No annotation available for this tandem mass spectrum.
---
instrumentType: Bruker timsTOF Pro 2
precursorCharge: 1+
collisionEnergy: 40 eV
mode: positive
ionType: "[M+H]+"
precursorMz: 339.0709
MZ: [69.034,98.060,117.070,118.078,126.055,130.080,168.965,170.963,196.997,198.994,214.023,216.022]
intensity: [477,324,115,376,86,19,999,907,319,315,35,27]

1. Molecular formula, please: C15H19BrN2O2
2. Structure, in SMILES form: CC(Cc1ccc(Br)cc1)NC(=O)CNC(=O)C1CC1
